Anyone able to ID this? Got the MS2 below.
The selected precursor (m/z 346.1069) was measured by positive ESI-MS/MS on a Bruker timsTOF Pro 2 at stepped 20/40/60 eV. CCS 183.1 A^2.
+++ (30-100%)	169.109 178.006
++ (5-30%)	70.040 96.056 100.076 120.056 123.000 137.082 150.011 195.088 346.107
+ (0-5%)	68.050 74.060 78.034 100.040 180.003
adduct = [M+H]+
neutral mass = 345.0993
precursor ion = C16H17ClN5O2+
fragments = 178.006 C9H5ClNO+, 169.109 C7H13N4O+, 150.011 C8H5ClN+
formula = C16H16ClN5O2
rdbe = 11
groups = amide, methoxy, benzene ring, indole, pyrrolidine, aryl chloride
smiles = COC1CC(c2ncn[nH]2)N(C(=O)c2cc3ccc(Cl)cc3[nH]2)C1
